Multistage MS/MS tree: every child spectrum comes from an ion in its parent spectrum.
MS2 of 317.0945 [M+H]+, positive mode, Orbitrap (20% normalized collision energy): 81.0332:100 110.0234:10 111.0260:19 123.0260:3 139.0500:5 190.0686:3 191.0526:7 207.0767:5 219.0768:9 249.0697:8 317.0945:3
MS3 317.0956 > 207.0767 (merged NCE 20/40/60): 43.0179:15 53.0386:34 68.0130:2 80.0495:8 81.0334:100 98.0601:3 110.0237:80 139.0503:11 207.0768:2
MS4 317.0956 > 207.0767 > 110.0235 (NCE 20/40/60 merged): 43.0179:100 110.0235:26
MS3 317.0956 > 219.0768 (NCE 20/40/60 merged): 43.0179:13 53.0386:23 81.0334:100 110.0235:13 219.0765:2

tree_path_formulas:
C16H17N2O3S+ -(C6H6S)-> C10H11N2O3+ -(C5H7NO)-> C5H4NO2+
C16H17N2O3S+ -(C5H6S)-> C11H11N2O3+
{"formula": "C16H16N2O3S", "smiles": "Cc1oncc1C(=O)N(CCc1cccs1)Cc1ccoc1"}
